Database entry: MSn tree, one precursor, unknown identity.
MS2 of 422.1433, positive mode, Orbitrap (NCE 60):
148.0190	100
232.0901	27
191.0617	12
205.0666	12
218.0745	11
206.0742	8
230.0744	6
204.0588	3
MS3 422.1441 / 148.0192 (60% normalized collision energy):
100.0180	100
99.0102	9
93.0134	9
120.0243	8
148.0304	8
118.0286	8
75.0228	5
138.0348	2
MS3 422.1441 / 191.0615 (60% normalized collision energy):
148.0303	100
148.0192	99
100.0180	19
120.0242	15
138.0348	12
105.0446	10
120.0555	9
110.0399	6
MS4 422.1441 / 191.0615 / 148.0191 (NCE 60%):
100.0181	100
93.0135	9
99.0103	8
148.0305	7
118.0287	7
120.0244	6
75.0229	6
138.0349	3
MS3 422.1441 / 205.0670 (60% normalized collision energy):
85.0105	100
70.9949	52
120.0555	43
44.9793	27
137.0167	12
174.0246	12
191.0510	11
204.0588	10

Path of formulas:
C22H21FN5OS+, minus C14H18N4S gives C8H3FNO+
C22H21FN5OS+, minus C12H13N3S gives C10H8FN2O+, minus C2H5N gives C8H3FNO+
C22H21FN5OS+, minus C12H10FN2O gives C10H11N3S+
Adduct: [M+H]+
Formula: C22H20FN5OS
Smiles: CCc1csc(-c2ccc(N3CCN(C(=O)c4ccc(C#N)cc4F)CC3)nc2)n1
Name: 4-({4-[5-(4-ETHYL-1,3-THIAZOL-2-YL)-2-PYRIDYL]PIPERAZINO}CARBONYL)-3-FLUOROBENZONITRILE
